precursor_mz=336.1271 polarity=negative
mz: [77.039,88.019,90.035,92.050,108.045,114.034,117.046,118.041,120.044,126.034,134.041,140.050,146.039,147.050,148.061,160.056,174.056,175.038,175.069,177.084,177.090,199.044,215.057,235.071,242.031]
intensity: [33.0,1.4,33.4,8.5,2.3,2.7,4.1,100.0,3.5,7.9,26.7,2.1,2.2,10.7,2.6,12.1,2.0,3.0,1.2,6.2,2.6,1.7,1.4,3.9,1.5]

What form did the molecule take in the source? [M-H]-
Formulas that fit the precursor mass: C18H16FN5O (+1.4 ppm), C10H20F5N5S (-4.7 ppm), C13H19N7O2S (+6.8 ppm); 50 CHNOPSFCl formulas within 10 ppm
Candidate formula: C18H16FN5O
Determine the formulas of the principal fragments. 160.056 C10H7FN-; 147.050 C9H6FN-; 134.041 C8H5FN-; 126.034 C9H4N-; 118.041 C6H4N3-
Anyone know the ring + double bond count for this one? 13
Suggested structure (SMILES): O=C(Cn1nnc2ccccc21)NCCc1c[nH]c2ccc(F)cc12
Best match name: 2-(1H-1,2,3-benzotriazol-1-yl)-N-[2-(5-fluoro-1H-indol-3-yl)ethyl]acetamide
MS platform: Bruker timsTOF Pro 2
Energy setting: 60 eV
Collision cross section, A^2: 172.4
